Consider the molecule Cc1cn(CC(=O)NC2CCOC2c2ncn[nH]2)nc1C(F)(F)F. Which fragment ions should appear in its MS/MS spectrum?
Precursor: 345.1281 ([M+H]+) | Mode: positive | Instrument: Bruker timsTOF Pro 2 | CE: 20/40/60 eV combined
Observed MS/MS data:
abundant, > 30 %: [163.049; 325.122 [C13H15F2N6O2+]; 345.129 [C13H16F3N6O2+]]
less abundant, 5–30 %: [96.020; 110.072; 116.032; 125.083; 137.083; 138.067; 143.042; 171.037; 327.118 [C13H14F3N6O+]]
low abundance, ≤ 5 %: [108.057; 120.056; 149.083; 155.093; 191.043 [C7H6F3N2O+]; 256.090 [C11H12F2N3O2+]; 285.110 [C13H13N6O2+]; 309.108 [C13H12F3N6+]]
